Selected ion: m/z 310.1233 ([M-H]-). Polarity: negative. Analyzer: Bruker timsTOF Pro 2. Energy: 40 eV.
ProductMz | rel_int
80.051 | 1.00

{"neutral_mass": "311.1304", "formula": "C14H21N3O3S", "fragments": "80.051 C5H6N-", "smiles": "Cc1[nH]ccc1C(=O)NC1CCN(S(=O)(=O)C2CC2)CC1"}
